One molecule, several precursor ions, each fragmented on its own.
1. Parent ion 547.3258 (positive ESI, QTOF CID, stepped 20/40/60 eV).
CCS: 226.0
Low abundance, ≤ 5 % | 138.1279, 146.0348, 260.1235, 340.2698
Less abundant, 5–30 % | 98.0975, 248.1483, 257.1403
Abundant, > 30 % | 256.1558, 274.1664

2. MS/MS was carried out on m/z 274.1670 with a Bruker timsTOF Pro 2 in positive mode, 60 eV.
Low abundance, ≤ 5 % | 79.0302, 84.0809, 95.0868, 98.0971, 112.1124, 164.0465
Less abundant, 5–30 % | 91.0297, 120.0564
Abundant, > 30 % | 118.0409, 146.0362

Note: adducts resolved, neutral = 273.1593 from 547.3258 as [2M+H]+; 273.1597 from 274.1670 as [M+H]+.
formula: C14H19N5O
fragments: from the [2M+H]+ precursor, 274.1664 C14H20N5O+; 257.1403 C14H17N4O+; 256.1558 C14H18N5+; 248.1483 C12H18N5O+; 98.0975 C6H12N+
smiles: c1cnc2nc(C(=O)N3CCCC(C)C3CN)cn2c1
